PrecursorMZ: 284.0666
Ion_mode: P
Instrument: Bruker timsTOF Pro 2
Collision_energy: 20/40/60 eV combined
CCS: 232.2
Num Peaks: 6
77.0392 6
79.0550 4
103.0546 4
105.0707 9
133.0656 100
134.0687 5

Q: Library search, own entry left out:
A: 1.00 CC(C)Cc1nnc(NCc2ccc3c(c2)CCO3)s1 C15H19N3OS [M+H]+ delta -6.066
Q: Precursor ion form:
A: [M+H]+
Q: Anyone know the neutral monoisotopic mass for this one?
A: 283.0591
Q: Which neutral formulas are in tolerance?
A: C12H11F2N3OS (+0.8 ppm), C9H10ClN7O2 (+3.1 ppm), C13H12F2NO2P (+6.9 ppm); 36 CHNOPSFCl formulas within 10 ppm
Q: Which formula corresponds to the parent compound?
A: C12H11F2N3OS
Q: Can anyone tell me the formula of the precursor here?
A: C12H12F2N3OS+
Q: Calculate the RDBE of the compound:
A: 8
Q: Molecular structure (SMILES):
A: FC(F)c1nnc(NCc2ccc3c(c2)CCO3)s1
